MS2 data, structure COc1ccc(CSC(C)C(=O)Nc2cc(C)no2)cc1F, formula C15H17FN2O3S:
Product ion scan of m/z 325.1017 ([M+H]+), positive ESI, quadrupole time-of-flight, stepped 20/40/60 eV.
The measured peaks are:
(77.039; 82) = C6H5+; (82.029; 55) = C4H4NO+; (96.038; 31) = C6H5F+; (99.056; 421) = C4H7N2O+; (105.034; 55);
(109.046; 21) = C7H6F+; (124.033; 20) = C7H5FO+; (139.056; 1000) = C8H8FO+; (325.102; 80) = C15H18FN2O3S+
Collision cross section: 162.0
